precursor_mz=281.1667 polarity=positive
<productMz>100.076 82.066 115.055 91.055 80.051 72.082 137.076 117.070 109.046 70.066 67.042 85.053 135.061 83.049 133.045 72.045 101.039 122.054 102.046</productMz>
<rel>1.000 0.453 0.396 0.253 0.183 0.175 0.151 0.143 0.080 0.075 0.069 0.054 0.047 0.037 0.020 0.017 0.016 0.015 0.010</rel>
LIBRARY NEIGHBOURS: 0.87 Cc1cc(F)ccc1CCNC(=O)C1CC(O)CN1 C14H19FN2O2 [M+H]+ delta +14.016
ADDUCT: [M+H]+
FORMULA: C15H21FN2O2
FRAGMENTS: 137.076 C9H10F+; 117.070 C9H9+; 109.046 C7H6F+; 100.076 C5H10NO+; 82.066 C5H8N+; 72.082 C4H10N+; 70.066 C4H8N+; 67.042 C4H5N+
DIAGNOSTIC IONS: 109.046 = fluorobenzyl
SMILES: CC1OCCNC1C(=O)NCCc1ccc(F)cc1C
NAME: (2R,3S)-N-[2-(4-fluoro-2-methylphenyl)ethyl]-2-methylmorpholine-3-carboxamide
INSTRUMENT: Bruker timsTOF Pro 2
COLLISION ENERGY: 60 eV
